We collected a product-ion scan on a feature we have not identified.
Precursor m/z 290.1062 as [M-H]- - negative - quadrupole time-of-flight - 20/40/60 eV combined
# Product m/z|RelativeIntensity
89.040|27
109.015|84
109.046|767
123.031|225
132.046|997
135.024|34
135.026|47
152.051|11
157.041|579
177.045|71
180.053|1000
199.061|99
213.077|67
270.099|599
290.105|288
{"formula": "C13H14FN5O2", "smiles": "CNC(=O)Cn1cnc(NC(=O)Cc2ccccc2F)n1"}
